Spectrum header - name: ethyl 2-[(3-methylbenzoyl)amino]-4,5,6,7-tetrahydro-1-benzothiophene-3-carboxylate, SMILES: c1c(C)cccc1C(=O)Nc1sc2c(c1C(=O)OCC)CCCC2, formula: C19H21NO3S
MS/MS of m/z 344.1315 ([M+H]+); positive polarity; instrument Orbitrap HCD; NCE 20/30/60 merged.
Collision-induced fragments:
119.049:100 298.090:35 91.054:34 109.064:11 344.131:9
